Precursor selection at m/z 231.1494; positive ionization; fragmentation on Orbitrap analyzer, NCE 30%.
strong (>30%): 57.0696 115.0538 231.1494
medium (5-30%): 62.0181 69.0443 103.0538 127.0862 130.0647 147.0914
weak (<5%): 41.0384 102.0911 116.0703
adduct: [M+H]+
candidate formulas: C14H18N2O (+0.9 ppm), C11H19FN2O2 (-4.1 ppm)
formula: C14H18N2O
precursor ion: C14H19N2O+
fragments: 147.0914 C9H11N2+, 130.0647 C9H8N+, 127.0862 C6H11N2O+, 115.0538 C9H7+, 103.0538 C8H7+, 69.0443 C3H5N2+, 57.0696 C4H9+
smiles: CC(C)(C)C(=O)N1N=CCC1c1ccccc1
